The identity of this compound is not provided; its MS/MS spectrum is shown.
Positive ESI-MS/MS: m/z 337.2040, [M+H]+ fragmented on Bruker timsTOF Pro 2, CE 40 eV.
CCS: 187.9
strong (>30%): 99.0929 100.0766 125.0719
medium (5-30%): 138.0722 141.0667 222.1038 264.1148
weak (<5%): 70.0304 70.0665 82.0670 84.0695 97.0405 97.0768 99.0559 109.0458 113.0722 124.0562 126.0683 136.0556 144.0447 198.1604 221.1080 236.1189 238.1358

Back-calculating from [M+H]+, 337.2040 - 1.0073 yields a neutral mass of 336.1967 Da.
Within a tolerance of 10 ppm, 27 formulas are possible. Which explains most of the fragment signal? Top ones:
C17H25FN4O2 +1.7 ppm, 100%
C14H26F2N4O3 -1.7 ppm, 88%
C10H22F2N10O +6.3 ppm, 96%
C12H28N6O3S +7.0 ppm, 94%
C15H33N2O2PS -9.9 ppm, 89%
Formula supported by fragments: C17H25FN4O2, +1.7 ppm, RDBE 7.
What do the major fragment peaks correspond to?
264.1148 C13H15FN3O2+, loss of C4H11N
236.1189 C12H15FN3O+, loss of C5H11NO
222.1038 C11H13FN3O+, loss of C6H13NO
124.0562 C7H7FN+, loss of C10H19N3O2
100.0766 C5H10NO+, loss of C12H16FN3O
99.0929 C5H11N2+, loss of C12H15FN2O2
97.0768 C5H9N2+, loss of C12H17FN2O2
70.0304 C3H4NO+, loss of C14H22FN3O
Fragment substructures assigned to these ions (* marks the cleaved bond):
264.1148 *C(=O)N1CCN(CC(=O)Nc2ccc(F)cc2)CC1
236.1189 *N1CCN(CC(=O)Nc2ccc(F)cc2)CC1
100.0766 *C(=O)N(C)C(C)C
99.0929 *CN1CCN(*)CC1
Everything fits CC(C)N(C)C(=O)N1CCN(CC(=O)Nc2ccc(F)cc2)CC1, a C17H25FN4O2 molecule.
